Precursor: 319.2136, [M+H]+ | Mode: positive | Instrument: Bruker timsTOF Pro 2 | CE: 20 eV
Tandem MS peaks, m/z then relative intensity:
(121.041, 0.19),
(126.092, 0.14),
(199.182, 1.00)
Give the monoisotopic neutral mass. 318.2056
Which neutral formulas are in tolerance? C10H26N10S (+0.2 ppm), C17H26N4O2 (+2.3 ppm), C17H34OS2 (+3.8 ppm), C16H30O6 (+6.6 ppm); 13 CHNOPSFCl formulas within 10 ppm
Deduce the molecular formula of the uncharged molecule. C17H26N4O2
Determine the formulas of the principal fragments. 199.182 C11H23N2O+, 126.092 C7H12NO+, 121.041 C6H5N2O+
What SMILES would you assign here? CC(C)N(C)C(=O)CC1CCN(C(=O)Nc2ccncc2)CC1
